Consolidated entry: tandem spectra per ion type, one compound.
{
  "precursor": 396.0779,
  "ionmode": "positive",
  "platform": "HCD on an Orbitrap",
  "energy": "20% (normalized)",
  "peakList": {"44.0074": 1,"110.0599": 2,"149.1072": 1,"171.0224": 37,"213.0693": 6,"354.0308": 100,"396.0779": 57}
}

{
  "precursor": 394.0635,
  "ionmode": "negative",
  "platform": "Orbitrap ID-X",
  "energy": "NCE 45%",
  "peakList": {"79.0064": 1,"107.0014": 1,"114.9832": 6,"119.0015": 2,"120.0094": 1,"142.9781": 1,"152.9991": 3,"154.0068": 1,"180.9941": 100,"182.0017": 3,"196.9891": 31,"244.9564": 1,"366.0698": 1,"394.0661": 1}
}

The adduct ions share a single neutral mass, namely 395.0706 from 396.0779 as [M+H]+, 395.0708 from 394.0635 as [M-H]-.
1. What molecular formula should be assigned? C17H18ClN3O4S
2. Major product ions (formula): from the [M-H]- precursor, 180.9941 C8H4ClNO2-
3. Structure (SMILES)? CC(C)N(Cc1ccccn1)S(=O)(=O)c1cc2c(cc1Cl)NC(=O)CO2
